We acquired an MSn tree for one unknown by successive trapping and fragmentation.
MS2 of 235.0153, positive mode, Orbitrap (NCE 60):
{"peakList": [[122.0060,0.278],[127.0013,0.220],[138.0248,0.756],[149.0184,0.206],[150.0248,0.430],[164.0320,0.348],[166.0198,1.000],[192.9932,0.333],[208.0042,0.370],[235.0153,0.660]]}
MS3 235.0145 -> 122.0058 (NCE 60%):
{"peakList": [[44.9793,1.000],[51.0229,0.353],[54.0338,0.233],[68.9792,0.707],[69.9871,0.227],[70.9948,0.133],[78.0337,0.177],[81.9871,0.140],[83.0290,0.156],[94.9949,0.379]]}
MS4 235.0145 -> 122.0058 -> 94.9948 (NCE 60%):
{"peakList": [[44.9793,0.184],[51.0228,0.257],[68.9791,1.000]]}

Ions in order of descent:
C8H6F3N2OS+ -(C2H2F3NO)-> C6H4NS+ -(CHN)-> C5H3S+
Q: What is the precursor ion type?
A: [M+H]+
Q: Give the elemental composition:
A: C8H5F3N2OS
Q: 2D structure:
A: Nc1nc2ccc(OC(F)(F)F)cc2s1
Q: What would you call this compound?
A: riluzole
